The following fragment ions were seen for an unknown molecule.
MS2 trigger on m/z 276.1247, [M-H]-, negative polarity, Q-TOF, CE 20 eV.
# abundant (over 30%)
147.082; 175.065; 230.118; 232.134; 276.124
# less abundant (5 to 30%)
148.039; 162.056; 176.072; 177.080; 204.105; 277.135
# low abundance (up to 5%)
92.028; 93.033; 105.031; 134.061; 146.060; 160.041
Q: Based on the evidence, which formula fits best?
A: C15H19NO4
Q: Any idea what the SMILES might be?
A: N(C)(C(=O)c1ccc(OCC2CC2)cc1)C(C)C(=O)O
